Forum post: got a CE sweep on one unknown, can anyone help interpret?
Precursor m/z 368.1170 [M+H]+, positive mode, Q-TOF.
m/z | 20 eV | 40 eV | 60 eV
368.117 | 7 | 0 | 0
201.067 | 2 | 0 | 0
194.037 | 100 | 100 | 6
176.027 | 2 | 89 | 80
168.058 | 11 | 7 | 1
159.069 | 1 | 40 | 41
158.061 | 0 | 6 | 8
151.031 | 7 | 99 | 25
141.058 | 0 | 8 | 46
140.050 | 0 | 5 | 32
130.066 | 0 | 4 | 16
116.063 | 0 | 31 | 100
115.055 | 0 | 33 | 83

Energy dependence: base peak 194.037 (C10H9ClNO+) at low CE -> 116.063 (C9H8+) at high CE.
- What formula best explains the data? C20H18ClN3O2
- What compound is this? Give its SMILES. Cc1noc(-c2ccccc2)c1NC(=O)N1CCc2c(Cl)cccc2C1
